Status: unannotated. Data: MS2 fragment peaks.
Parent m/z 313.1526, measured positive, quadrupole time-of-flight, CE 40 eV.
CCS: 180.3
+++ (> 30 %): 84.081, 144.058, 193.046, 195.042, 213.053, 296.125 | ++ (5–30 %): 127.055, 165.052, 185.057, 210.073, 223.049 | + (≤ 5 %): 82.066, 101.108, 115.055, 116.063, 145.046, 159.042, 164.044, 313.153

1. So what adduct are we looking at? [M+H]+
2. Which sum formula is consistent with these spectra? C16H19F3N2O
3. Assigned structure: NCC1CCCN1C(=O)C1CC1c1cccc(C(F)(F)F)c1
